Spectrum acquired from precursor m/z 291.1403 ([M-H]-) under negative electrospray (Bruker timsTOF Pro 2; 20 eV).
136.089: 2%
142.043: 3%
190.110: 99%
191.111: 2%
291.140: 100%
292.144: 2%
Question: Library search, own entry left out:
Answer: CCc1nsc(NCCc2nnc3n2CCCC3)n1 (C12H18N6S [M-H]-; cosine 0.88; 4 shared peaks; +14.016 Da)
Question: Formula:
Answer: C13H20N6S
Question: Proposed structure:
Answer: C(Cc1nnc2n1CCCC2)Nc1nc(C(C)C)ns1
Question: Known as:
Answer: 3-(propan-2-yl)-N-(2-{5H,6H,7H,8H-[1,2,4]triazolo[4,3-a]pyridin-3-yl}ethyl)-1,2,4-thiadiazol-5-amine
